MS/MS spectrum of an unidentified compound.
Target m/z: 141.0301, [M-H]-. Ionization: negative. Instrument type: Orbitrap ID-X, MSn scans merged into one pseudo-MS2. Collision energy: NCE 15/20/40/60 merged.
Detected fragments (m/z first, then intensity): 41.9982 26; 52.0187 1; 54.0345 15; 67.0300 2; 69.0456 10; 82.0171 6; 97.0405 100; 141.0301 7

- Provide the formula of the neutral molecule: C5H6N2O3
- Structure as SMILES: Cn1c(C(=O)O)c[nH]c1=O
